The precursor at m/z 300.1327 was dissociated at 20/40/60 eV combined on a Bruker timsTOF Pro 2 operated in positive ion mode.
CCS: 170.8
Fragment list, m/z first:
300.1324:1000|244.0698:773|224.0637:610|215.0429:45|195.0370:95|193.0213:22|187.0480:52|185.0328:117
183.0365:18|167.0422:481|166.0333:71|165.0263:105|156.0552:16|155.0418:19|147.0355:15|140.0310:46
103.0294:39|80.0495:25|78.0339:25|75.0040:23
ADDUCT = [M+H]+
FORMULA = C14H16F3N3O
GROUPS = amide; pyridine; imidazole; trifluoromethyl
SMILES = CN(C(=O)c1ccc2nc(C(F)(F)F)cn2c1)C(C)(C)C
